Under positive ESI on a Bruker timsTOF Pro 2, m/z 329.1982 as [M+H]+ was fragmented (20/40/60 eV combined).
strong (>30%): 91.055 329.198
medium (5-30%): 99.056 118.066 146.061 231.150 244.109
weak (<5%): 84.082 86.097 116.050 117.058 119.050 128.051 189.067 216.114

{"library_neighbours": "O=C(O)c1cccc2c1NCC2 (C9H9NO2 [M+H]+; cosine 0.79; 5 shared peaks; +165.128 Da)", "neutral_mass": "328.1899", "candidate_formulas": "C15H25FN4O3 (-0.4 ppm), C18H24N4O2 (+3.0 ppm), C15H28N4O2S (-7.2 ppm); 28 CHNOPSFCl formulas within 10 ppm", "formula": "C18H24N4O2", "smiles": "CCc1noc(C(=O)NCc2ccc(CN3CCCCC3)cc2)n1"}
